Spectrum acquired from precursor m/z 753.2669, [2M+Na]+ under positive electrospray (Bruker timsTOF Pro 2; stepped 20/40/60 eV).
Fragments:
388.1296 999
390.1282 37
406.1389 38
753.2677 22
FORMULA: C15H22F3N3O2S
RDBE: 5
